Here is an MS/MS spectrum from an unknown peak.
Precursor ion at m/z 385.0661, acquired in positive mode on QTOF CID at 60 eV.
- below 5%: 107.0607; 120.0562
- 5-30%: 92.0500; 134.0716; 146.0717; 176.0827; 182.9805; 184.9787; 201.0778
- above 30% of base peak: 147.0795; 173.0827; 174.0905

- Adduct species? [M+H]+
- Neutral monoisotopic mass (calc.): 384.0586
- What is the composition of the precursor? C18H18BrN4O+
- Note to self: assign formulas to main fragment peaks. 201.0778 C10H9N4O+; 182.9805 C8H8Br+; 173.0827 C9H9N4+; 146.0717 C8H8N3+; 92.0500 C6H6N+
- Fragment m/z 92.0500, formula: C6H6N+
- Name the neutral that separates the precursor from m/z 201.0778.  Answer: C8H9Br
- Which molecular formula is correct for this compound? C18H17BrN4O
- How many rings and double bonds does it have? 12
- Which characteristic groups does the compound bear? amide; benzene ring; aryl bromide
- Top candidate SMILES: Cc1ccc(Br)cc1CC(=O)Nc1cccc(-n2cnnc2C)c1
- Identify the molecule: 2-(5-bromo-2-methylphenyl)-N-[3-(3-methyl-4H-1,2,4-triazol-4-yl)phenyl]acetamide
